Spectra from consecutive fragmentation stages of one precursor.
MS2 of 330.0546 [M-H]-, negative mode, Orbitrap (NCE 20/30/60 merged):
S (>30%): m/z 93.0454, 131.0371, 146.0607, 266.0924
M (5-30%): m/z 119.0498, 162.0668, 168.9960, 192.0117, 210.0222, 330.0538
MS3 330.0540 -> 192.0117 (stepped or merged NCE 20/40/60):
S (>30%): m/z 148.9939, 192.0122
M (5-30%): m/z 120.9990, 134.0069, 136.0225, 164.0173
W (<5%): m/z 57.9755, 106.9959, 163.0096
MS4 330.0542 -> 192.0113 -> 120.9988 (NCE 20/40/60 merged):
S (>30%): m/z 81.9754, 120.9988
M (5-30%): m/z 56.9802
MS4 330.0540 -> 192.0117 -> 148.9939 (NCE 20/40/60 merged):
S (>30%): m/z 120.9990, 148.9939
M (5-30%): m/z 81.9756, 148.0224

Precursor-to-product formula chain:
C15H12N3O4S- -(C6H6N2O2)-> C9H6NO2S- -(C3H3O2)-> C6H3NS-
C15H12N3O4S- -(C6H6N2O2)-> C9H6NO2S- -(C2H3O)-> C7H3NOS-
FORMULA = C15H13N3O4S
CLASS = Benzothiazines
SMILES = CN1C(C(=O)Nc2ccccn2)=C(O)c2ccccc2S1(=O)=O
NAME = piroxicam
